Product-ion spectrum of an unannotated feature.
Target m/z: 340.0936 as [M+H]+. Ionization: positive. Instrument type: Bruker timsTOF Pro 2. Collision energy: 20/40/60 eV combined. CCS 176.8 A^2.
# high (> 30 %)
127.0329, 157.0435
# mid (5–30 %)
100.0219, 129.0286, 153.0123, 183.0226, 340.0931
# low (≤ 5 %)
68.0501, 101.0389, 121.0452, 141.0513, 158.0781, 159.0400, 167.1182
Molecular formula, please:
C15H15F2N3O2S
Suggested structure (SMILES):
c1(CCNC(=O)Nc2nc3c(s2)COCC3)cc(F)ccc1F
